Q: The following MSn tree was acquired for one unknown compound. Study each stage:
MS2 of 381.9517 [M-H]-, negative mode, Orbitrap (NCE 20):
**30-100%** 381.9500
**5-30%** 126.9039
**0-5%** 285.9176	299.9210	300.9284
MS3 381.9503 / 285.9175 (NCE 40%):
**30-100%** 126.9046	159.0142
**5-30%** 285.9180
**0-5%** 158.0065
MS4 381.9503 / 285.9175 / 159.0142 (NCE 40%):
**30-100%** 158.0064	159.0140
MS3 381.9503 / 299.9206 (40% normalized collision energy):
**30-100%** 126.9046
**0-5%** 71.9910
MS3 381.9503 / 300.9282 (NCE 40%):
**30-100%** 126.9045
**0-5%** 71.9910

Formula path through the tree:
C13H9IN3OS-, minus C4H4N2O gives C9H5INS-, minus I gives C9H5NS-
C13H9IN3OS-, minus C4H4NO gives C9H5IN2S-
formula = C13H10IN3OS
smiles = CC1=NN(c2nc(-c3ccc(I)cc3)cs2)C(=O)C1
name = 2-[4-(4-Iodo-phenyl)-thiazol-2-yl]-5-methyl-2,4-dihydro-pyrazol-3-one
